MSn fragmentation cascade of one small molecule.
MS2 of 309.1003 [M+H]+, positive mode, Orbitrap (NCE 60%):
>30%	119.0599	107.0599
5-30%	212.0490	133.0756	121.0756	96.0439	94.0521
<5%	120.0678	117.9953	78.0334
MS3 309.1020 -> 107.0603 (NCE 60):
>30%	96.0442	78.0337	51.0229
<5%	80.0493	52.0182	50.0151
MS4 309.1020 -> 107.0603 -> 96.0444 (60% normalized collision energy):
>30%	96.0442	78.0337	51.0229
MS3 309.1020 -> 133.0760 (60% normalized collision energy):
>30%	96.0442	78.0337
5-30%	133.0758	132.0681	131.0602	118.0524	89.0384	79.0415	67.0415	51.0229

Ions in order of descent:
C13H17N4O3S+ -(C7H10N2O3S)-> C6H7N2+
C13H17N4O3S+ -(C5H8N2O3S)-> C8H9N2+
formula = C13H16N4O3S
name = 3,5-dimethyl-N-[1-(pyridin-2-yl)azetidin-3-yl]-1,2-oxazole-4-sulfonamide
smiles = O=S(=O)(NC1CN(c2ccccn2)C1)c1c(C)noc1C
